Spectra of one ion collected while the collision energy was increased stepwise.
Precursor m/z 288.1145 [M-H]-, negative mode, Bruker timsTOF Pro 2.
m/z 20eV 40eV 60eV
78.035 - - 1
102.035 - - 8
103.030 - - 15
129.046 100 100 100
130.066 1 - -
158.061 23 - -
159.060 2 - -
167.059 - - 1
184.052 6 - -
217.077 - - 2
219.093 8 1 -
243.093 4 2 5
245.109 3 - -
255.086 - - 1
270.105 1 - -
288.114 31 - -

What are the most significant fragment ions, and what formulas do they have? 158.061 C10H8NO-; 129.046 C8H5N2-
Top-ranked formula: C18H15N3O
Any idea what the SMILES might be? O=C(NC1CC1c1ccccc1)c1ccnc2ccncc12
